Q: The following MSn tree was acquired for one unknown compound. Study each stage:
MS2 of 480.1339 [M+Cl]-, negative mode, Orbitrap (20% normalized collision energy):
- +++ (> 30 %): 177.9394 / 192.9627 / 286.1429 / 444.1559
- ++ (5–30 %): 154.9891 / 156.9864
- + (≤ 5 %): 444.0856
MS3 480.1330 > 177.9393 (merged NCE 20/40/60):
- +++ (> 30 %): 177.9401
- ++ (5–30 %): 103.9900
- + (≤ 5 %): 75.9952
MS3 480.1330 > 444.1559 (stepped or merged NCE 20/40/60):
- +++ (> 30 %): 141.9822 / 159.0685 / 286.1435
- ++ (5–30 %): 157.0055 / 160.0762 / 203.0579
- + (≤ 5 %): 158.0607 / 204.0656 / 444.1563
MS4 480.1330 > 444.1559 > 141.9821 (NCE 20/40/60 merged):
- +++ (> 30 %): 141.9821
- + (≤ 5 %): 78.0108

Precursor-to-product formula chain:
C24H28Cl2NO5- -(ClH)-> C24H27ClNO5- -(C18H24NO3)-> C6H3ClO2-
formula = C24H28ClNO5
smiles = COc1cc(C2C(C(=O)OC3CCCCC3)=C(C)NC3=C2C(=O)CCC3)cc(Cl)c1O
